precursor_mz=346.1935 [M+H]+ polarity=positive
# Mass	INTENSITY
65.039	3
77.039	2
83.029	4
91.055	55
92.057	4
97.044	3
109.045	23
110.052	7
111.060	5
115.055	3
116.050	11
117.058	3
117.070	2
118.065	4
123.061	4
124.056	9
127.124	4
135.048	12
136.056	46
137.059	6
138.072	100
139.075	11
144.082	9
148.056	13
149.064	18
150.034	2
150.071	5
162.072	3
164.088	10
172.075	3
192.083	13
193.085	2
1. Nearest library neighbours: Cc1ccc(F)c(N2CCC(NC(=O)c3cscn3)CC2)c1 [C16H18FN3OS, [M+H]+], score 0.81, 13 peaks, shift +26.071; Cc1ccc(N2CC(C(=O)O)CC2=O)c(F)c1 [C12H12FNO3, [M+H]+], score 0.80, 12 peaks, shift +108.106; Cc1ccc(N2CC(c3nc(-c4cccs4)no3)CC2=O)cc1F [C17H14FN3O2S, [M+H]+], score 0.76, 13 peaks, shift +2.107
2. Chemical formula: C19H24FN3O2
3. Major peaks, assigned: 138.072 C8H9FN+; 136.056 C8H7FN+; 91.055 C7H7+
4. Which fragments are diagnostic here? 109.045 = fluorobenzyl
5. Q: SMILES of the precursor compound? c1(C2CC(=O)N(c3ccc(C)cc3F)C2)nc(CCC(C)(C)C)no1
6. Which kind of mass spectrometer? Bruker timsTOF Pro 2
7. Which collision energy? 60 eV
8. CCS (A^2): 191.6
